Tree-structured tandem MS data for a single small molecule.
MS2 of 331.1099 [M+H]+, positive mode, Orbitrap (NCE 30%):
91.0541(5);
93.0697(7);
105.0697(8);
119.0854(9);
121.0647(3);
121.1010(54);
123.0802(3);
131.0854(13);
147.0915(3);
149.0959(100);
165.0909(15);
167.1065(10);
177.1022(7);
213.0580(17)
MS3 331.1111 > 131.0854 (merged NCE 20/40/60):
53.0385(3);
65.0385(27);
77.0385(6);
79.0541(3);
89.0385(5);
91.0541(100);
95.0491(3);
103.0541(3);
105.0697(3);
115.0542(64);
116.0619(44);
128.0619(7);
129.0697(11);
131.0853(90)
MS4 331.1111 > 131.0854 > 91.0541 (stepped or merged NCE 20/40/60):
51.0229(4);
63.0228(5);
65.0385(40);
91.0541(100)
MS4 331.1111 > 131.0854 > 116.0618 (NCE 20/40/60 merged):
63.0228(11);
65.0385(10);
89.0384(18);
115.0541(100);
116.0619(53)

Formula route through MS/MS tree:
C17H19N2O3S+ -(C7H8N2O3S)-> C10H11+ -(C3H4)-> C7H7+
C17H19N2O3S+ -(C7H8N2O3S)-> C10H11+ -(CH3)-> C9H8+
1. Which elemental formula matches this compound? C17H18N2O3S
2. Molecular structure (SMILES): COc1c(C)cc(S(=O)(=O)n2cnc3ccccc32)c(C)c1C
